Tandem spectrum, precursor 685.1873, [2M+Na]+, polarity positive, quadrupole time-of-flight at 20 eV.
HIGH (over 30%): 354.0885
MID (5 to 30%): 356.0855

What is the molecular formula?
C15H19ClFNO4
Precursor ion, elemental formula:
C30H38Cl2F2N2NaO8+
